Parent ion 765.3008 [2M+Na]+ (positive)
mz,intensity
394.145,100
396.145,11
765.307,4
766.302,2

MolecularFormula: C21H25NO3S. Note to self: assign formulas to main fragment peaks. 394.145 C21H25NNaO3S+. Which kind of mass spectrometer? Bruker timsTOF Pro 2. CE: 20 eV. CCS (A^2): 280.6.
